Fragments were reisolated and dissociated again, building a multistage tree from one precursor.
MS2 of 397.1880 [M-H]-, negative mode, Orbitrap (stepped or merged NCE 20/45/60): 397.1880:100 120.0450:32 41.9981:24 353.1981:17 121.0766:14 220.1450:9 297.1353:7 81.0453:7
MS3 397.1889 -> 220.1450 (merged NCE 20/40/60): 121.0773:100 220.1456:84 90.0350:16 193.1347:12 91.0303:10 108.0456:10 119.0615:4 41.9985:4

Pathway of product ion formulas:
C21H25N4O4- -(C9H7NO3)-> C12H18N3O-
Best-fit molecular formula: C21H26N4O4. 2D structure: Cn1cc(C2C(CNC(=O)c3cccc(C(=O)O)c3)CC(=O)N2C(C)(C)C)cn1.
